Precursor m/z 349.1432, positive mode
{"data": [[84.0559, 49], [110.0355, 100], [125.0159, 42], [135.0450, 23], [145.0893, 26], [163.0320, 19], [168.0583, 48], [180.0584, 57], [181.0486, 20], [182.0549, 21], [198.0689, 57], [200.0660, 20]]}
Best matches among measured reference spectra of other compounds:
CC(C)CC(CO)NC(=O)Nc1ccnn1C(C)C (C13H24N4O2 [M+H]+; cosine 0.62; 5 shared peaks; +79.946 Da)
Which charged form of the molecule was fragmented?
[M+H]+
Give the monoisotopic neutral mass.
348.1353
What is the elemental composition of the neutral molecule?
C17H21ClN4O2
Annotate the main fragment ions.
198.0689 C10H13ClNO+, 180.0584 C10H11ClN+, 168.0583 C9H11ClN+, 110.0355 C4H4N3O+, 84.0559 C3H6N3+
Resolved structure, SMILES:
CC(C)n1nccc1NC(=O)NC1CCOC1c1ccc(Cl)cc1
Instrument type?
Bruker timsTOF Pro 2
CE:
40 eV
CCS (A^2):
178.0
